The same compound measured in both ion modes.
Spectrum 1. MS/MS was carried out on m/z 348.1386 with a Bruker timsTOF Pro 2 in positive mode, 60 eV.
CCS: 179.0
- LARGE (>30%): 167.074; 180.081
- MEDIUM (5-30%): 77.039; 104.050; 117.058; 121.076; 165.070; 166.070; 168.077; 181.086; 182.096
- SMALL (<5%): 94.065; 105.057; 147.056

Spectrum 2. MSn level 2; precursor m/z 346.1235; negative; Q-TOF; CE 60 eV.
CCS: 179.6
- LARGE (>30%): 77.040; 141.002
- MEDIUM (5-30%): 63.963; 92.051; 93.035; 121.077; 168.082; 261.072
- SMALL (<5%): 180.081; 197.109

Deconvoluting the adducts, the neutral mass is 347.1313 from 348.1386 as [M+H]+; 347.1308 from 346.1235 as [M-H]-.
Question: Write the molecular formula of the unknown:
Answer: C17H21N3O3S
Question: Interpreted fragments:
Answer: from the [M+H]+ precursor, 147.056 C8H7N2O+; 121.076 C7H9N2+; 117.058 C8H7N+; 104.050 C7H6N+; 77.039 C6H5+
Question: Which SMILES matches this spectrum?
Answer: CCCNC(=O)NCc1ccccc1NS(=O)(=O)c1ccccc1
Question: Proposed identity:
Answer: 1-[(2-benzenesulfonamidophenyl)methyl]-3-propylurea
